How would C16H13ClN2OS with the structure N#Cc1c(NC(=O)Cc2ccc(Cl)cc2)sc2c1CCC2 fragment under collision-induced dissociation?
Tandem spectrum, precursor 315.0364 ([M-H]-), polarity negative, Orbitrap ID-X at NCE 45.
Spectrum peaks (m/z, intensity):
315.0357=0.06 C16H12ClN2OS-, 163.0328=0.05 C8H7N2S-, 162.0250=0.14 C8H6N2S-, 136.0220=1.00 C7H6NS-, 125.0157=0.42 C7H6Cl-
